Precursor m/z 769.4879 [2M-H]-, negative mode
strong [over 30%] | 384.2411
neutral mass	385.2478
formula	C21H31N5O2
fragments	384.2411 C21H30N5O2-
instrument	Bruker timsTOF Pro 2
collision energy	60 eV
ccs	275.2
